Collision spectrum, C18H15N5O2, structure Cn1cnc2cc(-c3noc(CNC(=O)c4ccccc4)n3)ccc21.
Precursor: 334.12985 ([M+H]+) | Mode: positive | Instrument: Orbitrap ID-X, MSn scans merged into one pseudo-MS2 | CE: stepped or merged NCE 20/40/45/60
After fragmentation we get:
INTENSE (30-100%) at m/z 90.03374 [C6H4N+]	117.04464 [C7H5N2+]	158.07119 [C9H8N3+]	334.13009 [C18H16N5O2+].
MODERATE (5-30%) at m/z 51.02289	63.02284	64.01809	77.03848 [C6H5+]	95.04906	105.03336 [C7H5O+]	132.06808 [C8H8N2+]	173.08221 [C9H9N4+].
